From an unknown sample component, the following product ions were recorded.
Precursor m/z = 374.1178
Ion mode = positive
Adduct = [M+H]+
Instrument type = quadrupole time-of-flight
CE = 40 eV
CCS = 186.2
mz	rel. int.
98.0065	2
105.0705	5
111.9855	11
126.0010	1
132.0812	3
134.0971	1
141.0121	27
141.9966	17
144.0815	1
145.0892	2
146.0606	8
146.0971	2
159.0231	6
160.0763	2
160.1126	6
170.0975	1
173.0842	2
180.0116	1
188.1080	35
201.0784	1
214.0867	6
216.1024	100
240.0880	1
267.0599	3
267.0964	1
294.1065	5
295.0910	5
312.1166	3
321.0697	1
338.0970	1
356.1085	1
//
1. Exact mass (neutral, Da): 373.1096
2. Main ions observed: 216.1024 C13H14NO2+, 214.0867 C13H12NO2+, 188.1080 C12H14NO+, 160.1126 C11H14N+, 146.0606 C9H8NO+, 141.9966 C5H4NO2S+, 141.0121 C5H5N2OS+, 111.9855 C4H2NOS+
3. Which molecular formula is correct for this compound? C18H19N3O4S
4. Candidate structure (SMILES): O=C(NCc1nc(C(=O)O)cs1)C1CCN(c2ccc(C)c(C)c2)C1=O
